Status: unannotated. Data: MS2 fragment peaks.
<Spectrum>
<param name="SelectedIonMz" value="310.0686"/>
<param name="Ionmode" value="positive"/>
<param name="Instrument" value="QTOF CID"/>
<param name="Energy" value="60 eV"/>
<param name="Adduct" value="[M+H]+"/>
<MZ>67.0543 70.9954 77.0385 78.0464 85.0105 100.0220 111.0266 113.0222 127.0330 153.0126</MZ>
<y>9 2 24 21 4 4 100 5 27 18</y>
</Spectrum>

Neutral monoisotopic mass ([M+H]+): 310.0686 - 1.0073 = 309.0613 Da
Accurate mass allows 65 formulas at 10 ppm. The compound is C13H15N3O2S2 (+2.4 ppm, 8 rings plus double bonds).
Explained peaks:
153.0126 C6H5N2OS+, loss of C7H11NOS
127.0330 C5H7N2S+, loss of C8H9NO2S
111.0266 C6H7S+, loss of C7H9N3O2S
100.0220 C4H6NS+, loss of C9H10N2O2S
85.0105 C4H5S+, loss of C9H11N3O2S
Output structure C1OCCc2nc(NC(=O)NCc3ccc(C)s3)sc21, formula C13H15N3O2S2.
